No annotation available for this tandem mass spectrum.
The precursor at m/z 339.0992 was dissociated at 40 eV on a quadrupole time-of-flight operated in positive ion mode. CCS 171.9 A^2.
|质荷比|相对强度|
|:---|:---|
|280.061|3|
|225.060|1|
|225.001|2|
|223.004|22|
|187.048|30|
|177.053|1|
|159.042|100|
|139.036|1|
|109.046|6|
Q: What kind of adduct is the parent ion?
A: [M+H]+
Q: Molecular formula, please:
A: C13H17F3N2O3S
Q: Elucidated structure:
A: O=S(=O)(c1ccc(C)c(C(F)(F)F)c1)N(CC)CC(=O)NC
Q: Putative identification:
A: 2-[N-ethyl-4-methyl-3-(trifluoromethyl)benzenesulfonamido]-N-methylacetamide
